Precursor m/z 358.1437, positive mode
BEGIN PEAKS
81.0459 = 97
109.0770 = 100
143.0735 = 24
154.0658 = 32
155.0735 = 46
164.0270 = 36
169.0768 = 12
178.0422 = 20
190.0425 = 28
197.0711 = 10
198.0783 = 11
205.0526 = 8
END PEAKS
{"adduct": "[M+H]+", "neutral_mass": "357.1356", "formula": "C18H20ClN5O", "fragments": "190.0425 C11H9ClN+; 178.0422 C10H9ClN+; 164.0270 C9H7ClN+; 155.0735 C11H9N+; 154.0658 C11H8N+; 143.0735 C10H9N+; 109.0770 C6H9N2+; 81.0459 C4H5N2+", "smiles": "c1cc(CNC(=O)N2CCn3c(cc4c(Cl)cccc43)C2)nn1CC", "instrument": "Bruker timsTOF Pro 2", "collision_energy": "60 eV", "ccs": "185.2"}
